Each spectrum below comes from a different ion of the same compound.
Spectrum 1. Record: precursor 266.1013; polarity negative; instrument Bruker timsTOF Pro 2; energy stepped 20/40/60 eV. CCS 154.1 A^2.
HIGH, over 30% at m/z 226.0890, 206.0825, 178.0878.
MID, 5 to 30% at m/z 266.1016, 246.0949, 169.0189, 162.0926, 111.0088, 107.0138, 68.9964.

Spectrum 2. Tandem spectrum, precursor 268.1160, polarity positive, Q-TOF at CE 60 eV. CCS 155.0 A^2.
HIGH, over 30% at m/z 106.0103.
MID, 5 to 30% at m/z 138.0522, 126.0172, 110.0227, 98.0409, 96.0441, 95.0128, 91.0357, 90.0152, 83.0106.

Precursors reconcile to 267.1086 from 266.1013 as [M-H]-; 267.1087 from 268.1160 as [M+H]+.
{"formula": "C11H16F3NO3", "fragments": "from the [M+H]+ precursor, 138.0522 C5H7F3N+; 106.0103 C3H2F2NO+; 96.0441 C5H6NO+; 90.0152 C3H2F2N+; 83.0106 C2H2F3+", "smiles": "CCCCN(CC(F)(F)F)C(=O)C1CC1C(=O)O"}
